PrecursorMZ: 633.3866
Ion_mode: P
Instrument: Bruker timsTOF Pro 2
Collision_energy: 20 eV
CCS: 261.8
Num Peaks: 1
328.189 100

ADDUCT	[2M+Na]+
FORMULA	C18H27NO3
